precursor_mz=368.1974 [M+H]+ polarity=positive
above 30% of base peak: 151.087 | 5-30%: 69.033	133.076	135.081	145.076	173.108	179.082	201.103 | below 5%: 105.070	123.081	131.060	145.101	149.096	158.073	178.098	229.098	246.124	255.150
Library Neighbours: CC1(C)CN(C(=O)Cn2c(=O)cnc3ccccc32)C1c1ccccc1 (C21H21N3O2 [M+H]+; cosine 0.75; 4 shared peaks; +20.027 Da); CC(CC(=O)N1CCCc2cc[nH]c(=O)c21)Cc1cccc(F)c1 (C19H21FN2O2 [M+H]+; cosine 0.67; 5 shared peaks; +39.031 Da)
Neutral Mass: 367.1896
Candidate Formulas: C13H27ClFN7O2 (+0.7 ppm), C21H25N3O3 (+1.4 ppm), C19H27F2N3S (+2.0 ppm); 25 CHNOPSFCl formulas within 5 ppm
Formula: C21H25N3O3
Fragments: 201.103 C12H13N2O+; 173.108 C11H13N2+; 151.087 C8H11N2O+; 133.076 C8H9N2+; 69.033 C4H5O+
Smiles: Cc1ccc(OCCCC(=O)N2CCCc3ccc(C(N)=O)nc32)cc1C
Instrument: Orbitrap ID-X
Collision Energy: 60% (normalized)
